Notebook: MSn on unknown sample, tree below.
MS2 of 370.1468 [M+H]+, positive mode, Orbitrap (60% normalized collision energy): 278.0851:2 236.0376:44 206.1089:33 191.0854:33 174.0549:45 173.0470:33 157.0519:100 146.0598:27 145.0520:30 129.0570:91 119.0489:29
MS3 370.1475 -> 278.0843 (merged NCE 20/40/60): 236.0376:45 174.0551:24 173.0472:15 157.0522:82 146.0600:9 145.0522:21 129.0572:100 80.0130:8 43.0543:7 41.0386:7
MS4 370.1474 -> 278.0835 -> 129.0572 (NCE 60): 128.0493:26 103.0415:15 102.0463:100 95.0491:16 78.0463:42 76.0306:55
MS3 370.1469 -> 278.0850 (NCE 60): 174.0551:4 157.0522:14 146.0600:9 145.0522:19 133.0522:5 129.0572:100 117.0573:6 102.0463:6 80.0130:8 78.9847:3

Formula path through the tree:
C21H24NO3S+ -(C7H8)-> C14H16NO3S+
C21H24NO3S+ -(C7H8)-> C14H16NO3S+
Question: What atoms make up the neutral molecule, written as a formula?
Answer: C21H23NO3S
Question: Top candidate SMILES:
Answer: CCCN1CC(c2ccc(S(C)(=O)=O)cc2)=C(c2ccc(C)cc2)C1=O
Question: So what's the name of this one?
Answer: Imrecoxib
